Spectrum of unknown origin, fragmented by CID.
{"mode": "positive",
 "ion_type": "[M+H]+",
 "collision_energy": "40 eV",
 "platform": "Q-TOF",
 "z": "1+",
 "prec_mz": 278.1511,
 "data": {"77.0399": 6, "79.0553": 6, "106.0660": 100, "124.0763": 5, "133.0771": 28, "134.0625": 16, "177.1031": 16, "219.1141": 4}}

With [M+H]+ as the ion type, we get M = 278.1511 - 1.0073 = 277.1438.
How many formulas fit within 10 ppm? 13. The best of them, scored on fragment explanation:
C14H19N3O3 +4.3 ppm, 100%
C12H16FN7 -4.7 ppm, 89%
C8H20N7O2P +8.0 ppm, 76%
For C14H19N3O3, m/z 134.0625 corresponds to C8H8NO+; C12H16FN7 offers no such fragment.
Given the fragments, C14H19N3O3 is the most plausible formula (+4.3 ppm; RDBE 7).
Assign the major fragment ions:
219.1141 C12H15N2O2+, loss of C2H5NO
177.1031 C10H13N2O+, loss of C4H7NO2
134.0625 C8H8NO+, loss of C6H12N2O2
133.0771 C8H9N2+, loss of C6H11NO3
106.0660 C7H8N+, loss of C7H12N2O3
79.0553 C6H7+, loss of C8H13N3O3
77.0399 C6H5+, loss of C8H15N3O3
Explained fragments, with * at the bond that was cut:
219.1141 *C1COCCN1C(=O)c1ncc(C)cc1C
177.1031 *CCN(*)C(=O)c1ncc(C)cc1C
134.0625 *C(=O)c1ncc(C)cc1C
106.0660 *c1ncc(C)cc1C
So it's Cc1cnc(C(=O)N2CCOCC2CC(N)=O)c(C)c1, which fits C14H19N3O3.
